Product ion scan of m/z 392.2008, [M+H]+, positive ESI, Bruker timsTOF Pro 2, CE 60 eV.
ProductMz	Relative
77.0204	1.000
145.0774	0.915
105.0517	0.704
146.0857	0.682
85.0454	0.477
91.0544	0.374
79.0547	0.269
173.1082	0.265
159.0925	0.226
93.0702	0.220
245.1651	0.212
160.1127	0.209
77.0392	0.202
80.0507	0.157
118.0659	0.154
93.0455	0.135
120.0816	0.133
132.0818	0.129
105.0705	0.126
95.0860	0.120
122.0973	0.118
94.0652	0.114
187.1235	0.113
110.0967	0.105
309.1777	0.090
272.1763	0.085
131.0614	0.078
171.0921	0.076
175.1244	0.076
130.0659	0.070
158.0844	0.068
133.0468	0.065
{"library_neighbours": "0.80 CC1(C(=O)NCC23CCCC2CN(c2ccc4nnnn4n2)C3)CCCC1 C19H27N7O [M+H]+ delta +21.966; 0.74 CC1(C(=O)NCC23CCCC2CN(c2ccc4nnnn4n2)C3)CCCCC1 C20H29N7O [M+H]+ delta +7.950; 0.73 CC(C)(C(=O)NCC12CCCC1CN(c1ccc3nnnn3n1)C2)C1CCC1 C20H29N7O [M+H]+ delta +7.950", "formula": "C18H23F2N7O", "fragments": "93.0702 C7H9+; 91.0544 C7H7+; 85.0454 C5H6F+; 79.0547 C6H7+; 77.0204 C3H3F2+", "groups": "amide, pyrrolidine", "smiles": "CC1(C(=O)NCC23CCCC2CN(c2ccc4nnnn4n2)C3)CC(F)(F)C1"}
